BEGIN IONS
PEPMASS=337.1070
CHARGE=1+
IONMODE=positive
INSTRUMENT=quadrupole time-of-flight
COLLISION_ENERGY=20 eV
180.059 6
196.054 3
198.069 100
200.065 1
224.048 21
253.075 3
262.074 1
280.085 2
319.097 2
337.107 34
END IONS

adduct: [M+H]+
formula: C15H17ClN4O3
smiles: O=C(NCc1nonc1C)N1CCOC(c2ccccc2Cl)C1
